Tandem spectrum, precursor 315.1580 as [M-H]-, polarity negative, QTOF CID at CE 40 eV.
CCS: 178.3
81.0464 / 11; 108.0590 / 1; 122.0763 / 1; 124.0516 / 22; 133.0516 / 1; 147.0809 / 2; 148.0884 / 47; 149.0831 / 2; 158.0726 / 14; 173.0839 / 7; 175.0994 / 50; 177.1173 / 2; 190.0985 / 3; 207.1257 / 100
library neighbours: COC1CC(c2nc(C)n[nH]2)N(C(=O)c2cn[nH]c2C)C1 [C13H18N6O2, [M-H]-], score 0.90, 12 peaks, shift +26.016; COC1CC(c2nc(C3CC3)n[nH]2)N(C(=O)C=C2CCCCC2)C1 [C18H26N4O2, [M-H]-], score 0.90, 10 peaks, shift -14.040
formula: C15H20N6O2
fragments: 207.1257 C10H15N4O-; 175.0994 C9H11N4-; 158.0726 C9H8N3-; 148.0884 C8H10N3-; 124.0516 C5H6N3O-
rdbe: 9
smiles: c1(C)nc(C(=O)N2CC(OC)CC2c2nc(C3CC3)n[nH]2)c[nH]1
